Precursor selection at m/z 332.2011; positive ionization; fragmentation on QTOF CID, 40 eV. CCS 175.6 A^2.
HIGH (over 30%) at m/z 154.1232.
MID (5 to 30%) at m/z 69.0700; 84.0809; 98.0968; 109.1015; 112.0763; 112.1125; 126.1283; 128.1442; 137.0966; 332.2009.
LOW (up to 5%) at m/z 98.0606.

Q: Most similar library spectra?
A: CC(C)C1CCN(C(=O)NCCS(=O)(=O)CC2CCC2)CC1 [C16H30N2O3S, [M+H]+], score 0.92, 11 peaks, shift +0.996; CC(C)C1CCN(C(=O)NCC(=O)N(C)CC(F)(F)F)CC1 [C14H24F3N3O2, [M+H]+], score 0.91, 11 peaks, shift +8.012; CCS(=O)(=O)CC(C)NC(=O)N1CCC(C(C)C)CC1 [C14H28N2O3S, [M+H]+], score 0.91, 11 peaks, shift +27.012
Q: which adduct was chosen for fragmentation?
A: [M+H]+
Q: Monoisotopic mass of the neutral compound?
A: 331.1930
Q: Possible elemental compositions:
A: C15H29N3O3S (+2.6 ppm), C11H28F2N5O2P (-3.2 ppm), C18H25F4N (+4.6 ppm), C15H29F4NS (-5.6 ppm); 23 CHNOPSFCl formulas within 10 ppm
Q: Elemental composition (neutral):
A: C15H29N3O3S
Q: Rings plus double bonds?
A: 3
Q: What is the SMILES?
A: CCS(=O)(=O)N1CC(CNC(=O)N2CCCC(C)(C)CC2)C1
